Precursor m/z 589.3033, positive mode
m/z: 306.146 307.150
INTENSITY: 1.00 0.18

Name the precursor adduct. [2M+Na]+. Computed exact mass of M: 283.1572. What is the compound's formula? C18H21NO2. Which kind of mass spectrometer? Bruker timsTOF Pro 2. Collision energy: 20 eV. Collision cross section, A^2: 252.5.
